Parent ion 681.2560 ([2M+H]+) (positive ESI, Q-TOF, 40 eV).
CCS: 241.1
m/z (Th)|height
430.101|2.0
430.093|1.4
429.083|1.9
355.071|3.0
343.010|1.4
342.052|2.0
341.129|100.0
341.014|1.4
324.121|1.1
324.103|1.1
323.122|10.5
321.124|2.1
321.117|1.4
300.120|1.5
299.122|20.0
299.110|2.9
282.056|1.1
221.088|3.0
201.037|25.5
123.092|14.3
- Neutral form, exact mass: 340.1235
- Deduce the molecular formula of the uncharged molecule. C16H18F2N2O4
- Which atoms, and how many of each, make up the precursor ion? C32H37F4N4O8+
- Functional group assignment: amide; lactam; methoxy; benzene ring; pyrrolidine
- Can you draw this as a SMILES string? COc1cc(C(=O)N2C3CCC2CC(=O)NC3)ccc1OC(F)F
- Library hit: 9-[4-(difluoromethoxy)-3-methoxybenzoyl]-3,9-diazabicyclo[4.2.1]nonan-4-one
